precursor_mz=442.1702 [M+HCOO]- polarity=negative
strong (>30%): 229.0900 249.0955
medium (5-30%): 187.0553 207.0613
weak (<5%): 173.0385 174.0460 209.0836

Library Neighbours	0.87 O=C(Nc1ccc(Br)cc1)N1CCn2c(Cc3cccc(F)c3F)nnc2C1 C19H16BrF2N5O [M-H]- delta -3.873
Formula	C21H21F2N5O
Fragments	249.0955 C12H11F2N4-; 229.0900 C12H10FN4-; 209.0836 C12H9N4-
Groups	urea; benzene ring; aryl fluoride
Name	3-[(2,3-difluorophenyl)methyl]-N-(2-phenylethyl)-5H,6H,7H,8H-[1,2,4]triazolo[4,3-a]pyrazine-7-carboxamide
Smiles	O=C(NCCc1ccccc1)N1CCn2c(Cc3cccc(F)c3F)nnc2C1
Instrument	Bruker timsTOF Pro 2
Collision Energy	40 eV
Ccs	201.6
